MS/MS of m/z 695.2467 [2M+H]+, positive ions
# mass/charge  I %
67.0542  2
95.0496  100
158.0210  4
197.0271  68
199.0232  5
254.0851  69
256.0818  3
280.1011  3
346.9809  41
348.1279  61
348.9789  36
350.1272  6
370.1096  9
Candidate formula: C18H21NO4S. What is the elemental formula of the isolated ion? C36H43N2O8S2+. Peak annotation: 348.1279 C18H22NO4S+, 254.0851 C12H16NO3S+, 197.0271 C9H9O3S+, 95.0496 C6H7O+. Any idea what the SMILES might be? O=C(c1cc(S(C)(=O)=O)ccc1C)N(C1CC1)C(C)c1ccco1. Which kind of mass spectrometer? Bruker timsTOF Pro 2. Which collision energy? stepped 20/40/60 eV. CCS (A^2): 241.9.
